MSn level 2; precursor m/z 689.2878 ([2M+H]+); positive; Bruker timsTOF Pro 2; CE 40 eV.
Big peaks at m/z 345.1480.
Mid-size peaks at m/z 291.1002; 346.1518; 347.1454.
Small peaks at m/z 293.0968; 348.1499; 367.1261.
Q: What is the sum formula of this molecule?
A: C18H21ClN4O
Q: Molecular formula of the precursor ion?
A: C36H43Cl2N8O2+
Q: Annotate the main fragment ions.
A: 345.1480 C18H22ClN4O+; 291.1002 C14H16ClN4O+
Q: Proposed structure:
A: O=c1c(Cl)c(N2CCN(CC3CC3)CC2)cnn1-c1ccccc1
Q: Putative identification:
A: 4-chloro-5-[4-(cyclopropylmethyl)piperazin-1-yl]-2-phenyl-2,3-dihydropyridazin-3-one
